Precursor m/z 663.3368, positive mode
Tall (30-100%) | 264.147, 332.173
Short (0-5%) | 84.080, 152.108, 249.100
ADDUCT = [2M+H]+
NEUTRAL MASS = 331.1644
FORMULA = C16H21N5O3
FRAGMENTS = 332.173 C16H22N5O3+; 264.147 C12H18N5O2+
SMILES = Cn1c(NC2CCN(C(=O)C3CC3)CC2)c(C#N)c(=O)n(C)c1=O
INSTRUMENT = Bruker timsTOF Pro 2
COLLISION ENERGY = 40 eV
CCS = 234.2
